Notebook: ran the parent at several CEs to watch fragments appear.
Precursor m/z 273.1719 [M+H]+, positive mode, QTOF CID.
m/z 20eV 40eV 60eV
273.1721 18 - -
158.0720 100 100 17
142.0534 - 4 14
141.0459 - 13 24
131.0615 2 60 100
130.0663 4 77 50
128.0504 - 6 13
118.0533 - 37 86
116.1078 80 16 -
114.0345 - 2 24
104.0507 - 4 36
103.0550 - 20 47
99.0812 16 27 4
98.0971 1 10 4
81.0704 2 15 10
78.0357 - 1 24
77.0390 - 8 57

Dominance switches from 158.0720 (C9H8N3+) to 131.0615 (C8H7N2+) across the collision energy range.
Fragments: 158.0720 C9H8N3+, 142.0534 C9H6N2+, 141.0459 C9H5N2+, 131.0615 C8H7N2+, 118.0533 C7H6N2+, 116.1078 C6H14NO+, 99.0812 C6H11O+, 81.0704 C6H9+
Formula: C15H20N4O
Smiles: CC1(CNCc2c[nH]nc2-c2cccnc2)CCCO1
